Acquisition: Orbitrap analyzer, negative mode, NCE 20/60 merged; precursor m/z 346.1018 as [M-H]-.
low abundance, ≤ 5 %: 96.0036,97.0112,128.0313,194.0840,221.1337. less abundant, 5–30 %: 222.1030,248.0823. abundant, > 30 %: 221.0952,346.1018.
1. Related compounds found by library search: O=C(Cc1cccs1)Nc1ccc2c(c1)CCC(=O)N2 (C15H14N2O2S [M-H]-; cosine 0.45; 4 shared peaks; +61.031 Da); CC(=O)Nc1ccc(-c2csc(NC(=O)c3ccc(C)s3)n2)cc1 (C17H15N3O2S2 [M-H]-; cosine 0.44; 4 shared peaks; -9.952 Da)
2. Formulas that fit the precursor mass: C20H17N3OS (-0.5 ppm), C15H17F4N3S (+3.3 ppm), C8H20F2N7O2PS (-4.1 ppm), C9H19F2N5O5S (+4.6 ppm), C9H20ClF2N7OS (-4.6 ppm); 40 CHNOPSFCl formulas within 5 ppm
3. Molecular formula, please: C20H17N3OS
4. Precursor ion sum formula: C20H16N3OS-
5. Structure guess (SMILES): Cc1ccc2nc(-c3ccc(NC(=O)Cc4cccs4)cc3)[nH]c2c1
